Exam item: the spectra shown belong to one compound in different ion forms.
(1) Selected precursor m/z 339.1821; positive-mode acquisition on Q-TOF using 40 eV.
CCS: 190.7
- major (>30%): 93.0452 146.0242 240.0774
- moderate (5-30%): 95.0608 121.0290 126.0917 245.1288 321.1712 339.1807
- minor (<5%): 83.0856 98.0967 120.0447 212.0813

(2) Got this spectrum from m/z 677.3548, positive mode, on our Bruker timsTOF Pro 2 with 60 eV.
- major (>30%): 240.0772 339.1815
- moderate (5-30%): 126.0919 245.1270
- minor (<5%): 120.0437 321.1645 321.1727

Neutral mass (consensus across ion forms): 338.1748 from 339.1821 as [M+H]+, 338.1738 from 677.3548 as [2M+H]+
formula	C19H22N4O2
fragments	from the [2M+H]+ precursor, 339.1815 C19H23N4O2+; 321.1727 C19H21N4O+; 240.0772 C13H10N3O2+; 126.0919 C7H12NO+
smiles	Cc1nccc(C(=O)Nc2ccc(C(=O)N3CCCCCC3)cc2)n1
